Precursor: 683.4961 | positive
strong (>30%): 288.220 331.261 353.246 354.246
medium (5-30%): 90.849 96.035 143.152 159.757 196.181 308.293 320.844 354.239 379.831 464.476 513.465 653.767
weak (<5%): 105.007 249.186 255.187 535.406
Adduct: [2M+Na]+
Neutral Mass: 330.2532
Formula: C18H30N6
Smiles: C(C)n1cc(CN(C)CC2CCCN(C)C2c2ccnn2C)cn1
Instrument: Bruker timsTOF Pro 2
Collision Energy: 60 eV
Ccs: 262.9
